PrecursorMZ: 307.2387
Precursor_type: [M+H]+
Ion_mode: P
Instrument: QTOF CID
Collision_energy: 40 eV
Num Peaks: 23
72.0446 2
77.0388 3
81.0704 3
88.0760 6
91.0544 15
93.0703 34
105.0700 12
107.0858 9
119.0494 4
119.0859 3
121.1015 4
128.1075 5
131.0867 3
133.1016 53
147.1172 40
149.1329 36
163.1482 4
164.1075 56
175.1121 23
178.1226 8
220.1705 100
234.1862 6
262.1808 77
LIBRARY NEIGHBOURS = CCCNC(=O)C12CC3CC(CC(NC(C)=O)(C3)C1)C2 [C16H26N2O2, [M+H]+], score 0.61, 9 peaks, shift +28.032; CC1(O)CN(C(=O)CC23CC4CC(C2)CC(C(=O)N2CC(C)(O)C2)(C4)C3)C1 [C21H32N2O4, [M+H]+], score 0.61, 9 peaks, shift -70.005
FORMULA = C18H30N2O2
FRAGMENTS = 262.1808 C16H24NO2+; 220.1705 C14H22NO+; 164.1075 C10H14NO+; 147.1172 C11H15+; 133.1016 C10H13+
SMILES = CCNC(=O)CC12CC3CC(C1)CC(CC(=O)NCC)(C3)C2
